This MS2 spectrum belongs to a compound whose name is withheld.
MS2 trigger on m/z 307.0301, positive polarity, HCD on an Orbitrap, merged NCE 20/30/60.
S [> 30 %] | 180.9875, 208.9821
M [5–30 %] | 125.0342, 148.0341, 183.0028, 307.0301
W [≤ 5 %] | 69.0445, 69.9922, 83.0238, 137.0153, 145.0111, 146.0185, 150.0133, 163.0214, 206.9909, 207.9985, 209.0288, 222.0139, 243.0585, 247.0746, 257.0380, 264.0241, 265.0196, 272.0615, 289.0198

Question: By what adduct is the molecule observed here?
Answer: [M+H]+
Question: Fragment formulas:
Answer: 208.9821 C10H6ClOS+, 183.0028 C9H8ClS+, 180.9875 C9H6ClS+, 148.0341 C9H8S+, 125.0342 C5H5N2O2+
Question: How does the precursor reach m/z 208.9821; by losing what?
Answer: C4H6N2O
Question: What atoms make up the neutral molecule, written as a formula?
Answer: C14H11ClN2O2S
Question: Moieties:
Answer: amide, benzene ring, thiophene, aryl chloride
Question: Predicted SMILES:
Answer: c1(C)ccc2c(Cl)c(C(=O)Nc3cc(C)on3)sc2c1
